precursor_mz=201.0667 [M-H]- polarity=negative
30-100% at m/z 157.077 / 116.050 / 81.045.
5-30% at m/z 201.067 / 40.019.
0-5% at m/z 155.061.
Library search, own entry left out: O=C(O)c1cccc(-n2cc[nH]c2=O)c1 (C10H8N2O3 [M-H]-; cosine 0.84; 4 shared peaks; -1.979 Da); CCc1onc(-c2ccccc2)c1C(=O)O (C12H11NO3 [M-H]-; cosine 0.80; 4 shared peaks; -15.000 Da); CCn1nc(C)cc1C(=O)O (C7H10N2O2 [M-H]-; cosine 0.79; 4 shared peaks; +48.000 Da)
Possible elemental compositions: C11H10N2O2 (-1.2 ppm), C8H14ClF3 (+1.8 ppm), C6H11ClN6 (+3.0 ppm)
Candidate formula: C11H10N2O2
SMILES: Cc1ccn(-c2cccc(C(=O)O)c2)n1
Which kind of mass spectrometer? Orbitrap ID-X, MSn scans merged into one pseudo-MS2
Collision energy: NCE 20/30/40/60 merged
